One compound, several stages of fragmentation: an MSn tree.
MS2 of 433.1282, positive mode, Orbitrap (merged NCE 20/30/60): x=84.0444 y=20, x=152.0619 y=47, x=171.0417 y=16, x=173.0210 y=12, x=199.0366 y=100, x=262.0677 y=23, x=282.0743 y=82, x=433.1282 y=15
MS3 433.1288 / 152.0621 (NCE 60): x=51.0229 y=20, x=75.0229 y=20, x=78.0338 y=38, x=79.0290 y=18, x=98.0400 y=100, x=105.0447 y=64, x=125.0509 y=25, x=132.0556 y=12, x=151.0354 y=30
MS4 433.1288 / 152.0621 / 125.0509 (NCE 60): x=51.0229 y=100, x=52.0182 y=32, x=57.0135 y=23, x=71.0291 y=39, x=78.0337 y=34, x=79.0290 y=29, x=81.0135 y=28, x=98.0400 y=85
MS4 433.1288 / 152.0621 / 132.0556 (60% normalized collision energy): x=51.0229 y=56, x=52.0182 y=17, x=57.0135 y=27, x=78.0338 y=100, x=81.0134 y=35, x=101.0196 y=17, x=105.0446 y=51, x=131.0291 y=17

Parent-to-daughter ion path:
C21H17F4N4O2+, minus C14H10F3NO2 gives C7H7FN3+, minus CHN gives C6H6FN2+
C21H17F4N4O2+, minus C14H10F3NO2 gives C7H7FN3+, minus FH gives C7H6N3+
Which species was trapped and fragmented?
[M+H]+
Formula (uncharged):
C21H16F4N4O2
State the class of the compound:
Trifluoromethylbenzenes
Inferred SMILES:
CC1=C(C(=O)Nc2cc3cn[nH]c3cc2F)C(c2ccc(C(F)(F)F)cc2)CC(=O)N1
